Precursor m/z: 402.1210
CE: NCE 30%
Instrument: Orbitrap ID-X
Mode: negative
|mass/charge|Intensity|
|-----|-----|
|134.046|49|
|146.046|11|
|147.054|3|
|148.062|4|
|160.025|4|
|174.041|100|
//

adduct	[M-H]-
neutral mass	403.1281
precursor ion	C21H16N5O4-
formula	C21H17N5O4
rdbe	16
groups	carboxylic acid, carbamate, benzene ring, imidazole, pyrimidine
smiles	O=C(O)Cn1cnc2c(NC(=O)OC(c3ccccc3)c3ccccc3)ncnc21
